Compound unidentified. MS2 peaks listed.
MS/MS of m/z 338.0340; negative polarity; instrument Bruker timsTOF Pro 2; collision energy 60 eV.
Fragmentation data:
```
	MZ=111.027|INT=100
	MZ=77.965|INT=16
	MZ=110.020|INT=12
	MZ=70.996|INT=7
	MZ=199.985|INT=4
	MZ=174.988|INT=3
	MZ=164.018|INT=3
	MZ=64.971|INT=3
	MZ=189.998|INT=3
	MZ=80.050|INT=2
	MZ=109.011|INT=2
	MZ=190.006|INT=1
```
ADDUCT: [M-H]-
FORMULA: C12H15F2NO4S2
SMILES: C1(C(=O)O)CN(S(=O)(=O)c2sc(C)cc2C)CCC1(F)F
NAME: 1-[(3,5-dimethylthiophen-2-yl)sulfonyl]-4,4-difluoropiperidine-3-carboxylic acid
